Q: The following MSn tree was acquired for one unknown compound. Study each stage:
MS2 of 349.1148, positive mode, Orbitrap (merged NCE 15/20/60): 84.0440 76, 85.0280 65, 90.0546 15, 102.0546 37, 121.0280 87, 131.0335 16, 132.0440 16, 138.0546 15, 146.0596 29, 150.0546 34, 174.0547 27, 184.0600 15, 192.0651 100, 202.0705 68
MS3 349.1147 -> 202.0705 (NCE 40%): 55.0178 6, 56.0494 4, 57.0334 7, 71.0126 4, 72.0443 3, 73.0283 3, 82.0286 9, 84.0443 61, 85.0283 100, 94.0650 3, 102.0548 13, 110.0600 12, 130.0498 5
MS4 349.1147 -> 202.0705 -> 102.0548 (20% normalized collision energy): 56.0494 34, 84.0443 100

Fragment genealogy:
C15H17N4O6+ -(C7H5N3O)-> C8H12NO5+ -(C4H4O3)-> C4H8NO2+
{"adduct": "[M+H]+", "formula": "C15H16N4O6", "smiles": "O=C(O)CCC(NC(=O)CCn1nnc2ccccc2c1=O)C(=O)O"}
